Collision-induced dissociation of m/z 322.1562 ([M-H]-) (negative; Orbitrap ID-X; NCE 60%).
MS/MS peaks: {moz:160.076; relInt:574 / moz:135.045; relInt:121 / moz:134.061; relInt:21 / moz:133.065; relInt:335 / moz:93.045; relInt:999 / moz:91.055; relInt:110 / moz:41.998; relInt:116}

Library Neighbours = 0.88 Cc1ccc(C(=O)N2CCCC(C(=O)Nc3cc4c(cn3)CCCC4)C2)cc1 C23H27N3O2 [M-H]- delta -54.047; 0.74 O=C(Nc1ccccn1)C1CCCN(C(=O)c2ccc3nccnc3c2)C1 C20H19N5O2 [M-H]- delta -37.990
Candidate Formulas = C10H23FN7O2P (0.0 ppm), C19H21N3O2 (+0.3 ppm), C17H26NO3P (-4.8 ppm); 14 CHNOPSFCl formulas within 5 ppm
Formula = C19H21N3O2
Smiles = Cc1ccc(C(=O)N2CCCC(C(=O)Nc3ccncc3)C2)cc1
